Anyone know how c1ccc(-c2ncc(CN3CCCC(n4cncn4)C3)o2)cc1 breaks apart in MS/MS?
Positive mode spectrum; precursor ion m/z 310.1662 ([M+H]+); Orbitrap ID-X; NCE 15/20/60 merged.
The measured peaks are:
158.0600|1.00 C10H8NO+
130.0650|0.48 C9H8N+
104.0492|0.30
241.1338|0.08 C15H17N2O+
310.1666|0.04 C17H20N5O+
